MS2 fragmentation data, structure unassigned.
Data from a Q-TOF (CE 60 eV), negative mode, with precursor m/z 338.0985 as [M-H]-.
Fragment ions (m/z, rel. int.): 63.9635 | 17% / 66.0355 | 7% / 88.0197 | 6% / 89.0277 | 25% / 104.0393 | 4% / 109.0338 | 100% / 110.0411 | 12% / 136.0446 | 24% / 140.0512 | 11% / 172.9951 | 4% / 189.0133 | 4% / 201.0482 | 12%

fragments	140.0512 C7H7FNO-; 136.0446 C4H10NO2S-; 110.0411 C6H5FN-; 88.0197 C6H2N-; 63.9635 O2S-
formula	C15H18FN3O3S
rdbe	8
smiles	CC(C)(C)NS(=O)(=O)c1cc(NC(=O)c2ccc[nH]2)ccc1F
name	N-[3-(tert-butylsulfamoyl)-4-fluorophenyl]-1H-pyrrole-2-carboxamide
